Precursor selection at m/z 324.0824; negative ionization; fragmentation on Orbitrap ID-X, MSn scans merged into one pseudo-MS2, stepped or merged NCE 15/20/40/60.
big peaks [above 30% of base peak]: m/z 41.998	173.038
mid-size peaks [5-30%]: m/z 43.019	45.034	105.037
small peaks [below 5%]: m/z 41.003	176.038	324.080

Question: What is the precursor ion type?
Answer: [M-H]-
Question: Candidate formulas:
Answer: C14H16FN3O3S (+0.1 ppm), C15H20NO3PS (-1.5 ppm), C10H15N9S2 (+1.5 ppm), C10H20F4NO2PS (+2.5 ppm), C8H19Cl2F2N5O2 (+4.0 ppm); 34 CHNOPSFCl formulas within 5 ppm
Question: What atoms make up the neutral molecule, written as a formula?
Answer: C14H16FN3O3S
Question: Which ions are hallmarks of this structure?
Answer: 41.998 = cyanate
Question: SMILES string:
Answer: CCOCCSc1nnc(CNC(=O)c2ccc(F)cc2)o1
